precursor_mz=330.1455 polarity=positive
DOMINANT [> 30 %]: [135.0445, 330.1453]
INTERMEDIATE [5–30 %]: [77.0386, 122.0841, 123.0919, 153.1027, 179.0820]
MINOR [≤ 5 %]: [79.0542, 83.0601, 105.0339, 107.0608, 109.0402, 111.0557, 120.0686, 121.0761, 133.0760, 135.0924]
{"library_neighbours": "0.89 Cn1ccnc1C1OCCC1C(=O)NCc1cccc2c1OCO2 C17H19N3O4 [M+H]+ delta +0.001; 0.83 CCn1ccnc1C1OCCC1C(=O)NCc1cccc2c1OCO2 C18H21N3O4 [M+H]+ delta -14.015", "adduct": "[M+H]+", "formula": "C17H19N3O4", "precursor_ion": "C17H20N3O4+", "fragments": "179.0820 C9H11N2O2+; 153.1027 C8H13N2O+; 135.0445 C8H7O2+; 123.0919 C7H11N2+; 122.0841 C7H10N2+; 107.0608 C6H7N2+; 105.0339 C7H5O+; 77.0386 C6H5+", "smiles": "Cn1ccnc1C1OCCC1C(=O)NCc1ccc2c(c1)OCO2", "instrument": "Bruker timsTOF Pro 2", "collision_energy": "20/40/60 eV combined", "ccs": "180.9"}
